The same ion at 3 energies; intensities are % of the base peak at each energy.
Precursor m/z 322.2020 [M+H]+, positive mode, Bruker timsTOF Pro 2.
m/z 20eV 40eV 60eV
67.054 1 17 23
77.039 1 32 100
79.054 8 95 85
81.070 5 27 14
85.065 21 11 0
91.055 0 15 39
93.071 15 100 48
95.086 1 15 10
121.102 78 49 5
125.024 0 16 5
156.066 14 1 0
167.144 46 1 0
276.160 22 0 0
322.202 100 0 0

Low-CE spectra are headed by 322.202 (C18H28NO4+); high-CE spectra are headed by 77.039 (C6H5+).
Question: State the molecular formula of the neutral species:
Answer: C18H27NO4
Question: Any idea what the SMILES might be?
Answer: CCOC1CC(N(C)Cc2cc(=O)c(O)co2)C12CCCCC2
